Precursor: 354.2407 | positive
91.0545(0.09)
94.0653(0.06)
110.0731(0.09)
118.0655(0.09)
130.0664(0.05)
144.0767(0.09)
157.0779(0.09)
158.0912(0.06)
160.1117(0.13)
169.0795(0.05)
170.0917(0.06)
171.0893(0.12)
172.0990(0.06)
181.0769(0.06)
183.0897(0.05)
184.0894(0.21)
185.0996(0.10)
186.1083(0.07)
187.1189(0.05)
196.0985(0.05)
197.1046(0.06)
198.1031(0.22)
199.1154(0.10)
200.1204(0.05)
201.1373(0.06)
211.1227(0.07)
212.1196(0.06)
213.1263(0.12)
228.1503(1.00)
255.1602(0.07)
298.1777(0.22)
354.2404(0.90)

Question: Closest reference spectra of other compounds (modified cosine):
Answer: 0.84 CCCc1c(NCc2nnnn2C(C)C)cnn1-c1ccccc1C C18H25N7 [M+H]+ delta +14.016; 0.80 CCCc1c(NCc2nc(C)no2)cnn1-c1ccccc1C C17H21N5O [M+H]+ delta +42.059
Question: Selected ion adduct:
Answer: [M+H]+
Question: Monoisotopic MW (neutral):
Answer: 353.2328
Question: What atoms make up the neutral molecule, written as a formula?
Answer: C19H27N7
Question: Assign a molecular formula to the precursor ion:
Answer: C19H28N7+
Question: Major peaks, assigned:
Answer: 298.1777 C15H20N7+; 228.1503 C14H18N3+; 198.1031 C12H12N3+
Question: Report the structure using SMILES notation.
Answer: CCCc1c(NCc2nnnn2C(C)(C)C)cnn1-c1ccccc1C
Question: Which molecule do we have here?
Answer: N-[(1-tert-butyl-1H-1,2,3,4-tetrazol-5-yl)methyl]-1-(2-methylphenyl)-5-propyl-1H-pyrazol-4-amine
Question: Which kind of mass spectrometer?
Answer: Bruker timsTOF Pro 2
Question: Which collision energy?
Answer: stepped 20/40/60 eV
Question: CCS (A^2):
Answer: 190.5
